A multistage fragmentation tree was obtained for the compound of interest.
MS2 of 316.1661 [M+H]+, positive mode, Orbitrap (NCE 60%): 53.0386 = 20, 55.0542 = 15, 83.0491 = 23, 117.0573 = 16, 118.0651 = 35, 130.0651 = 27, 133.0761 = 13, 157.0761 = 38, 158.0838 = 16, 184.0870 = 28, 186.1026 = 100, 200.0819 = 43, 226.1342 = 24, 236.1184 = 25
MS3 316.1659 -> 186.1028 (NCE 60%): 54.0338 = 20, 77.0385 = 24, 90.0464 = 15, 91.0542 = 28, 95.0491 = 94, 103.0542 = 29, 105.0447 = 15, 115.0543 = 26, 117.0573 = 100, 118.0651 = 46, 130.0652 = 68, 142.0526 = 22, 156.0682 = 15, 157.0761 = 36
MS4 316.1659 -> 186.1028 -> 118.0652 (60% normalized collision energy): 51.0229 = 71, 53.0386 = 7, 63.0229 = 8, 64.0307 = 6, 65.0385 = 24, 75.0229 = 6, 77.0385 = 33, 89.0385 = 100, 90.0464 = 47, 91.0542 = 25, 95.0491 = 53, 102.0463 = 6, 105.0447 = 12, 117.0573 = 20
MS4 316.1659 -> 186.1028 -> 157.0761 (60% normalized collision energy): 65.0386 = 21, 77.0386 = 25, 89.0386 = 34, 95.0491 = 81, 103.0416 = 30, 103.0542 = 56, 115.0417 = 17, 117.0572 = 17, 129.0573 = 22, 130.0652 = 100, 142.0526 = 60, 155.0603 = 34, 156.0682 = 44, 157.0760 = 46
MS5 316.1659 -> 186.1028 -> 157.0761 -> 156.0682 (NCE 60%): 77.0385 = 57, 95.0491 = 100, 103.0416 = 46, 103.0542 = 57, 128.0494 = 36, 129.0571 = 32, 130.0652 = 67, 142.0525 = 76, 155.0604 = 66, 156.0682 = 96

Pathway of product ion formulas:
C17H22N3O3+ -(C6H10O3)-> C11H12N3+ -(CH3N)-> C10H9N2+ -(H)-> C10H8N2+
FORMULA	C17H21N3O3
SMILES	COC1(C(=O)Nc2cc(C)n(-c3ccccc3)n2)CCOCC1
